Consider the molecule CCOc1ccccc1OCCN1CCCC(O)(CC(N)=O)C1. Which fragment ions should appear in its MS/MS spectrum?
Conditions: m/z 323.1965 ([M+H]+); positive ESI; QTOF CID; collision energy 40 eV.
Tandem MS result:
{"mzs": [80.050, 96.082, 108.082, 110.097, 122.097, 123.105, 124.077, 124.113, 126.092, 137.061, 139.088, 167.119, 232.134, 260.166, 305.187], "intensities": [35, 37, 26, 27, 28, 36, 24, 19, 33, 27, 27, 22, 26, 100, 20], "ann": ["C5H6N+", "C6H10N+", "C7H10N+", "C7H12N+", "C8H12N+", "C8H13N+", "C7H10NO+", "C8H14N+", "C7H12NO+", "C8H9O2+", "C7H11N2O+", "C9H15N2O+", "C14H18NO2+", "C16H22NO2+", "C17H25N2O3+"]}
CCS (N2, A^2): 172.9
